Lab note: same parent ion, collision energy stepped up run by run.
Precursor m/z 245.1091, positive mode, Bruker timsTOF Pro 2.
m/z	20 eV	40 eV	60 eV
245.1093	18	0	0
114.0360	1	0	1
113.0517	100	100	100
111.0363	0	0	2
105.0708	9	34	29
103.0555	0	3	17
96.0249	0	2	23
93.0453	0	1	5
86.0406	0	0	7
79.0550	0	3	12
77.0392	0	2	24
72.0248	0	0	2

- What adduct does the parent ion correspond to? [M+H]+
- Peak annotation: 113.0517 C5H6FN2+; 96.0249 C5H3FN+
- Write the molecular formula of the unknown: C14H13FN2O
- Inferred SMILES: C(C)(C(=O)Nc1ccncc1F)c1ccccc1
